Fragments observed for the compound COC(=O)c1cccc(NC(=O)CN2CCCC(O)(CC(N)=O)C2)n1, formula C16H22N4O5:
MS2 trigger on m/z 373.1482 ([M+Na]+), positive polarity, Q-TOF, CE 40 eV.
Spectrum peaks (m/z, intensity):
big peaks, above 30% of base peak | 314.112
mid-size peaks, 5-30% | 217.061 373.149 171.114 175.049 296.098 187.050 136.077
small peaks, below 5% | 355.140 203.042 153.102 315.104 112.077 134.060
Collision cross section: 182.0
